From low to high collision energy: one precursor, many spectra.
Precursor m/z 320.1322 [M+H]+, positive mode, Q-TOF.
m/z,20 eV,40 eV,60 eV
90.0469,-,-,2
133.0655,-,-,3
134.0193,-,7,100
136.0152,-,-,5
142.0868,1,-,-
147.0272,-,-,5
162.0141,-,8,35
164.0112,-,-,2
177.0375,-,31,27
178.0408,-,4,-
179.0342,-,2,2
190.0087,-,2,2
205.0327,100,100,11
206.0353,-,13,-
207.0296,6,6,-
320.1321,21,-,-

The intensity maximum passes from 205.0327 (C11H9O2S+) at low energy to 134.0193 (C8H6S+) at high energy.
- Which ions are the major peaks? 205.0327 C11H9O2S+, 177.0375 C10H9OS+, 162.0141 C9H6OS+, 134.0193 C8H6S+
- Assigned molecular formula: C17H21NO3S
- Connectivity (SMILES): COCC1CCN(C(=O)c2sc3ccc(OC)cc3c2C)C1
